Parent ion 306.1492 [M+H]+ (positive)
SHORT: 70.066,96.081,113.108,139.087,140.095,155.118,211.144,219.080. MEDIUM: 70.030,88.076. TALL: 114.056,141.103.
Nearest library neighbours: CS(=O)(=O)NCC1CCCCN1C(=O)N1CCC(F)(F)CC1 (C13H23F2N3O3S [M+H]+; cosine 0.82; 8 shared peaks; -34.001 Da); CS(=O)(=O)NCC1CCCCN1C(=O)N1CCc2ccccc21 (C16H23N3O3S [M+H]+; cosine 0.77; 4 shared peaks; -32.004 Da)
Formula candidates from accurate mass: C12H23N3O4S (+3.3 ppm), C17H23NO2S (-9.9 ppm), C16H15N7 (+9.9 ppm); 29 CHNOPSFCl formulas within 10 ppm
Provide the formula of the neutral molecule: C12H23N3O4S
Annotated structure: CS(=O)(=O)NCC1CCCCN1C(=O)N1CCOCC1
MS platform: Bruker timsTOF Pro 2
Which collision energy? 40 eV
CCS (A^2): 164.2
